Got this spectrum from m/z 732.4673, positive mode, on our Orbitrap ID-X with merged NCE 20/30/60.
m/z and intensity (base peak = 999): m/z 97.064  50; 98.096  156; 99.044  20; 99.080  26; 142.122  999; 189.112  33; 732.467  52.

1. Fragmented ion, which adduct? [M+H]+
2. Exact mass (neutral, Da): 731.4608
3. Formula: C41H65NO10
4. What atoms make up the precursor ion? C41H66NO10+
5. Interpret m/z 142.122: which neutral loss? C33H50O9
6. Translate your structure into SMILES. O1C(C)C(OC)C(OC)C(OC)C1OC1CC2C=CC3C4CC(=O)OC(CC)CCCC(OC5CCC(N(C)C)C(C)O5)C(C)C(=O)C4=CC3C2C1
7. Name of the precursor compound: Spinosyn A
